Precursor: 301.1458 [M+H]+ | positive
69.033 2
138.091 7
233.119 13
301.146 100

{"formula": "C16H17FN4O", "precursor_ion": "C16H18FN4O+", "smiles": "C(=O)(C1CC1)N1CCN(c2ncnc3ccc(F)cc23)CC1", "name": "4-(4-cyclopropanecarbonylpiperazin-1-yl)-6-fluoroquinazoline", "instrument": "Orbitrap ID-X", "collision_energy": "20% (normalized)"}
